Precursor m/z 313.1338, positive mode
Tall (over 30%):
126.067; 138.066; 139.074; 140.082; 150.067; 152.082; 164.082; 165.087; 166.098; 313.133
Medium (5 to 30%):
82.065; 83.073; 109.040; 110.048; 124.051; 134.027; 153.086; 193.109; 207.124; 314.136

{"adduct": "[M+H]+", "candidate_formulas": "C13H20N4O3S (+2.9 ppm), C11H17FN8S (-5.0 ppm), C12H23Cl2FN4 (-5.9 ppm); 40 CHNOPSFCl formulas within 10 ppm", "formula": "C13H20N4O3S", "rdbe": "6", "smiles": "N1(c2nccc(OC)n2)CCCN(S(=O)(=O)C2CC2)CC1", "name": "1-(cyclopropanesulfonyl)-4-(4-methoxypyrimidin-2-yl)-1,4-diazepane", "instrument": "Bruker timsTOF Pro 2", "collision_energy": "40 eV", "ccs": "162.5"}
